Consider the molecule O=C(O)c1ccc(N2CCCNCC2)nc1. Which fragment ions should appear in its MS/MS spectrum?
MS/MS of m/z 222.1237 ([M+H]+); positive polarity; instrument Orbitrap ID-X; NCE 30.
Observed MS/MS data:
large (above 30% of base peak): 58.0650, 165.0659, 179.0816 | medium (5-30%): 151.0501, 222.1237 | small (below 5%): 84.0806
